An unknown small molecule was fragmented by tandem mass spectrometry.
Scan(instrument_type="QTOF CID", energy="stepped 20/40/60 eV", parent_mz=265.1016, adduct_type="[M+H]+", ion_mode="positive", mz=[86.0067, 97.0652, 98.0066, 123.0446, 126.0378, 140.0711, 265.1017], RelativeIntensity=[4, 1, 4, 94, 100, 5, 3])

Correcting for [M+H]+, the parent compound comes out at 265.1016 - 1.0073 = 264.0943 Da.
Formula: C13H16N2O2S, +4.1 ppm, RDBE 7 (one of 25 candidates at 10 ppm).
Sub-formulas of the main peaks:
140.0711 C7H10NO2+, loss of C6H7NS
126.0378 C6H8NS+, loss of C7H9NO2
123.0446 C7H7O2+, loss of C6H10N2S
86.0067 C3H4NS+, loss of C10H13NO2
Parts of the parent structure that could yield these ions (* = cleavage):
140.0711 *NC(=O)c1c(C)coc1C
126.0378 *C(C)(C)c1nccs1
123.0446 *C(=O)c1c(C)coc1C
86.0067 *c1nccs1
The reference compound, Cc1coc(C)c1C(=O)NC(C)(C)c1nccs1, has the formula C13H16N2O2S.
